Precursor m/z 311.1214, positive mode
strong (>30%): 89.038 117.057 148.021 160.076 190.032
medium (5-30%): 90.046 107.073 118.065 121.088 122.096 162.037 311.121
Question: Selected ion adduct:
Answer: [M+H]+
Question: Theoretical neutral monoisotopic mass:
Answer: 310.1140
Question: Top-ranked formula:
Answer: C18H18N2OS
Question: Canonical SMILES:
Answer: Cc1cc(C)cc(NC(=O)CSc2c[nH]c3ccccc23)c1
Question: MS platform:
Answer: Orbitrap ID-X, MSn scans merged into one pseudo-MS2
Question: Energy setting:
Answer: merged NCE 15/20/40/60
